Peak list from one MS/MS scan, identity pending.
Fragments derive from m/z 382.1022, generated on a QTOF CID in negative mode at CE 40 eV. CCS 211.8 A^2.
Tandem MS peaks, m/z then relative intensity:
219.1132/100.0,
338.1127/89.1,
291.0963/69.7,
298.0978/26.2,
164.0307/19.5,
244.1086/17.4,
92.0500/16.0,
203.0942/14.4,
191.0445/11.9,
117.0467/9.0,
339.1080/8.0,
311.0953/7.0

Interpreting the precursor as [M-H]- gives M = 382.1022 + 1.0073, i.e. 383.1095 Da.
Within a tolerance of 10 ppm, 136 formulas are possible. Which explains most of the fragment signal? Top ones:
C17H16F3N3O4 +0.5 ppm, 98%
C18H20F2NO4P -0.8 ppm, 100%
C10H16F3N9O2S -1.3 ppm, 100%
C12H19F6N3O2S -1.9 ppm, 100%
C11H20F2N7O2PS -2.6 ppm, 100%
Spectrum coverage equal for C17H16F3N3O4 and C18H20F2NO4P. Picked C17H16F3N3O4, +0.5 ppm, RDBE 10.
MS2 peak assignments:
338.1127 C16H15F3N3O2-, loss of carbon dioxide (CO2)
298.0978 C16H13FN3O2-, loss of CH2F2O2
244.1086 C13H14N3O2-, loss of C4HF3O2
203.0942 C12H13NO2-, loss of C5H2F3N2O2
92.0500 C6H6N-, loss of C11H9F3N2O4
Observed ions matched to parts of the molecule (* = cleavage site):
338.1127 *c1cnn(-c2ccc(C(=O)NC3CCOCC3)cc2)c1C(F)(F)F
203.0942 *c1ccc(C(=O)NC2CCOCC2)cc1
The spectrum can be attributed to 1-{4-[(oxan-4-yl)carbamoyl]phenyl}-5-(trifluoromethyl)-1H-pyrazole-4-carboxylic acid, C17H16F3N3O4, O=C(NC1CCOCC1)c1ccc(-n2ncc(C(=O)O)c2C(F)(F)F)cc1.
